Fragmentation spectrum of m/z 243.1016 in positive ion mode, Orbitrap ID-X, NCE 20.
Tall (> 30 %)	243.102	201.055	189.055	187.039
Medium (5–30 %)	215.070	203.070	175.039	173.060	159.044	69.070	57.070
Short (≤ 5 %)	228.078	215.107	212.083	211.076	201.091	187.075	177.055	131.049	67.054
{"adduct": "[M+H-H2O]+", "formula": "C15H16O4", "fragments": "201.055 C12H9O3+; 189.055 C11H9O3+; 187.039 C11H7O3+", "diagnostic_ions": "57.070 = butyl cation", "smiles": "C=C(C)C(O)Cc1c(OC)ccc2ccc(=O)oc12", "name": "Auraptenol", "reported_from": "Murraya paniculata, Cnidium monnieri, Murraya exotica"}
